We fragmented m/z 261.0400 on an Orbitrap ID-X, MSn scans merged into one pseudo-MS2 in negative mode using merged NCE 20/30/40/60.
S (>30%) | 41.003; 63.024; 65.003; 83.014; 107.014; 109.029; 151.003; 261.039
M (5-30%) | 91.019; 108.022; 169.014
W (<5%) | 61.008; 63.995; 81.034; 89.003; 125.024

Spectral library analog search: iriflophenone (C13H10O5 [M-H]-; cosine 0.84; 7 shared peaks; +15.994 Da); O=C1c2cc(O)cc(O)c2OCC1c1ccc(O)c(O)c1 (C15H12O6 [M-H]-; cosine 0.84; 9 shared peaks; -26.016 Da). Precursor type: [M-H]-. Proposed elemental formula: C13H10O6. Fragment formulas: 151.003 C7H3O4-; 109.029 C6H5O2-; 107.014 C6H3O2-. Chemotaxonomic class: Benzenoids > Benzene and substituted derivatives. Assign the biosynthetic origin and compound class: Polyketides; Phloroglucinols; Acyl phloroglucinols. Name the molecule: Maclurin. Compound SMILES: O=C(c1ccc(O)c(O)c1)c1c(O)cc(O)cc1O.
